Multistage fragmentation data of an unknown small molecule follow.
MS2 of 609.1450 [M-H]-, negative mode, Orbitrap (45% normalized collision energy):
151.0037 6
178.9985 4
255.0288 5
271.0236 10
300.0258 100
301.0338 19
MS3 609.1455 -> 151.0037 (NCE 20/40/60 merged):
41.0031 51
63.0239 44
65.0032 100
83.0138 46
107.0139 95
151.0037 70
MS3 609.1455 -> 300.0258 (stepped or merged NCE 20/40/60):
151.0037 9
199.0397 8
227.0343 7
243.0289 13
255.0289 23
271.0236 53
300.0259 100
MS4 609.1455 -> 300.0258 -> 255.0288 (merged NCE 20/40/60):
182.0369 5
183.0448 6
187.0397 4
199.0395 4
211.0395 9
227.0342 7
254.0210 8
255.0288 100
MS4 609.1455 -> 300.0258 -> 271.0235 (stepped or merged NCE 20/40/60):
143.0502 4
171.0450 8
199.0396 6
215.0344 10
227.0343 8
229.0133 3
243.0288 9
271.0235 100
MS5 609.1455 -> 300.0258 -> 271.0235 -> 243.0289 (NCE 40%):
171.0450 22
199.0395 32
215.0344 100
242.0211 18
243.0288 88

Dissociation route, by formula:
C27H29O16- -(C12H21O9)-> C15H8O7- -(CHO2)-> C14H7O5-
C27H29O16- -(C12H21O9)-> C15H8O7- -(CHO)-> C14H7O6- -(CO)-> C13H7O5-
1. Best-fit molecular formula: C27H30O16
2. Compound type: Flavonoid glycosides
3. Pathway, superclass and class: Shikimates and Phenylpropanoids; Flavonoids
4. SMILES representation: CC1OC(OCC2OC(Oc3c(-c4ccc(O)c(O)c4)oc4cc(O)cc(O)c4c3=O)C(O)C(O)C2O)C(O)C(O)C1O
